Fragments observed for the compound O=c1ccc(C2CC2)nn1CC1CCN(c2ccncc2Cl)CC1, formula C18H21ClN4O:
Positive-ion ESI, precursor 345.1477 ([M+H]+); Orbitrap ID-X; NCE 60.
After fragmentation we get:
{"peaks": [[69.0695, 38, "C5H9+"], [79.0538, 15, "C6H7+"], [81.0695, 25, "C6H9+"], [121.0518, 17], [137.0705, 69, "C7H9N2O+"], [139.0054, 11, "C6H4ClN2+"], [141.0210, 98, "C6H6ClN2+"], [142.0289, 32, "C9H4NO+"], [149.0705, 37, "C8H9N2O+"], [155.0365, 29, "C7H8ClN2+"], [167.0367, 14, "C8H8ClN2+"], [209.0838, 100, "C11H14ClN2+"]]}
